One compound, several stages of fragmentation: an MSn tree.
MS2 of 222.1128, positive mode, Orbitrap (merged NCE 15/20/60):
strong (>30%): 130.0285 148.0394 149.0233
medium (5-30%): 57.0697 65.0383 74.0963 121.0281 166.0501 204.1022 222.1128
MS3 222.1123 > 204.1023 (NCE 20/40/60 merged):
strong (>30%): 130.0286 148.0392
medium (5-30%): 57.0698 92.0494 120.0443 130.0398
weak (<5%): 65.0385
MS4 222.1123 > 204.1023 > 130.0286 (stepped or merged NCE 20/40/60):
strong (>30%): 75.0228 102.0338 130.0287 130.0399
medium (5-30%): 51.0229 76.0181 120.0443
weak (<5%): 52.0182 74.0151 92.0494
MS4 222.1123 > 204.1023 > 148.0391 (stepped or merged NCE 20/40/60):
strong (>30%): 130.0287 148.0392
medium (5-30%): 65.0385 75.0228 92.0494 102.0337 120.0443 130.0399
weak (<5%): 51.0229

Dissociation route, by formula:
C12H16NO3+ -(H2O)-> C12H14NO2+ -(C4H10O)-> C8H4NO+
C12H16NO3+ -(H2O)-> C12H14NO2+ -(C4H8)-> C8H6NO2+
Adduct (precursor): [M+H]+
Predicted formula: C12H15NO3
Assigned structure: CC(C)(C)NC(=O)c1ccccc1C(=O)O
